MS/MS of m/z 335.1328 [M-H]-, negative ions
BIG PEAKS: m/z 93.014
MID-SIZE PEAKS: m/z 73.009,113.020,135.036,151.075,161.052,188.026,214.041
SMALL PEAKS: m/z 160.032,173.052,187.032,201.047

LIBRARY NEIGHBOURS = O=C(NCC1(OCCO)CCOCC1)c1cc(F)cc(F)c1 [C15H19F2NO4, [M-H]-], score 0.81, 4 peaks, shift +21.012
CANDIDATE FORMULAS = C16H18F2N4O2 (+0.9 ppm), C21H21ClN2 (+2.2 ppm), C11H18F6N4O (+4.7 ppm); 58 CHNOPSFCl formulas within 10 ppm
FORMULA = C16H18F2N4O2
FRAGMENTS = 113.020 C6H3F2-; 93.014 C6H2F-; 73.009 C6H-
SMILES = COCc1n[nH]c(C2CCCCN2C(=O)c2cc(F)ccc2F)n1
INSTRUMENT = Bruker timsTOF Pro 2
COLLISION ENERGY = 60 eV
CCS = 176.7
